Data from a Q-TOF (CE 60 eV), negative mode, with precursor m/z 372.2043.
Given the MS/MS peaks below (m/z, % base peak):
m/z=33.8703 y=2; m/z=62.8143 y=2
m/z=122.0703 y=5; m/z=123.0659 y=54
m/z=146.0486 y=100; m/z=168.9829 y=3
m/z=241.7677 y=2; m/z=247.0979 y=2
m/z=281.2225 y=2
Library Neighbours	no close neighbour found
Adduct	[M+HCOO]-
Candidate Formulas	C18H25N5O (+0.6 ppm), C18H33NS2 (+2.0 ppm), C15H26FN5O2 (-2.9 ppm), C12H27F2N5O3 (-6.4 ppm), C15H29N5OS (-9.7 ppm); 19 CHNOPSFCl formulas within 10 ppm
Formula	C18H25N5O
Smiles	Cc1cc(C)cc(C(C)NC(=O)NCc2nnc3n2CCCC3)c1
